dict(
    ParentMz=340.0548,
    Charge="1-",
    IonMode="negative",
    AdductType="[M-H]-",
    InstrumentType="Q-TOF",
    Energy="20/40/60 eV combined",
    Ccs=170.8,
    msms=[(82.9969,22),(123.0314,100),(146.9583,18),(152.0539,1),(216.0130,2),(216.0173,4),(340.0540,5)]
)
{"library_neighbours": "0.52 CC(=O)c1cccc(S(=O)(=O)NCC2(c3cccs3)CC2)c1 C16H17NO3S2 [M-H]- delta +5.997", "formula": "C12H15N5O3S2", "groups": "amide, sulfonamide, pyrrolidine, thiophene", "smiles": "O=C(NCc1c[nH]nn1)c1sccc1S(=O)(=O)N1CCCC1"}
